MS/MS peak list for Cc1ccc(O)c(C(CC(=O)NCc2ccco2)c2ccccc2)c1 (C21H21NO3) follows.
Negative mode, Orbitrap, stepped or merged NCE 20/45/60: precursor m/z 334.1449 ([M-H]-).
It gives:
334.1439	999	C21H20NO3-
237.0912	130	C16H13O2-
235.0761	51	C16H11O2-
211.1122	31	C15H15O-
209.0967	298	C15H13O-
196.0890	49	C14H12O-
159.0446	71	C10H7O2-
138.0555	91	C7H8NO2-
131.0500	59	C9H7O-
107.0500	67	C7H7O-
96.0450	354	C5H6NO-
79.0186	89	C5H3O-
66.0346	37	C4H4N-
58.0295	111	C2H4NO-
41.9982	37	CNO-
